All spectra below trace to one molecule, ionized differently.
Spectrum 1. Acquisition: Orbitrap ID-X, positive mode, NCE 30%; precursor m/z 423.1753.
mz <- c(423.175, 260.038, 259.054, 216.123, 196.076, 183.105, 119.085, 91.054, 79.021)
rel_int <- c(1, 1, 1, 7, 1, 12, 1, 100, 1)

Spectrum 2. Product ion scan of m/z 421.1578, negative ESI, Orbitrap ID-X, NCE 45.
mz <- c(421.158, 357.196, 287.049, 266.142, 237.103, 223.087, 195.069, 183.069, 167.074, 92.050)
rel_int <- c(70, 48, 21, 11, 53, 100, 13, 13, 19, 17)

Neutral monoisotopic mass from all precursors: 422.1680 from 423.1753 as [M+H]+; 422.1651 from 421.1578 as [M-H]-.
{"formula": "C24H26N2O3S", "fragments": "from the [M+H]+ precursor, 91.054 C7H7+", "smiles": "CCCCN(Cc1ccccc1)C(=O)c1ccc(S(=O)(=O)Nc2ccccc2)cc1"}
